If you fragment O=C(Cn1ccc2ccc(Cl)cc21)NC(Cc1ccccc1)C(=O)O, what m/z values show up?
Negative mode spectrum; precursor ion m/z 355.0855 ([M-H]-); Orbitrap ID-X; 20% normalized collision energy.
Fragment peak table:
-----
mz:41.9979 ab:19 CNO-
mz:147.0440 ab:13 C9H7O2-
mz:150.0104 ab:27 C8H5ClN-
mz:164.0704 ab:98 C9H10NO2-
mz:207.0314 ab:100 C10H8ClN2O-
mz:219.0315 ab:6 C11H8ClN2O-
mz:311.0936 ab:33 C18H16ClN2O-
mz:355.0833 ab:82 C19H16ClN2O3-
-----
